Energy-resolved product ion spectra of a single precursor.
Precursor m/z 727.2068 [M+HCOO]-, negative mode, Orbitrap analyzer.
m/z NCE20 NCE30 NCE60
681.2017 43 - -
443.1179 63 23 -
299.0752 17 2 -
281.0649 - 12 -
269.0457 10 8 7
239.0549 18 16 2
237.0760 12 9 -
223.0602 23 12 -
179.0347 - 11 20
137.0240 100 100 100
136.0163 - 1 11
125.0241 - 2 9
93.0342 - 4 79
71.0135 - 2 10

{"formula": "C31H38O17", "class": "Cinnamic acids and derivatives / Hydroxycinnamic acids and derivatives", "smiles": "COc1cc(C=CC(=O)OC2C(O)C(CO)OC2(CO)OC2OC(COC(=O)c3ccc(O)cc3)C(O)C(O)C2O)cc(OC)c1OC", "name": "Tenuifoliside A"}
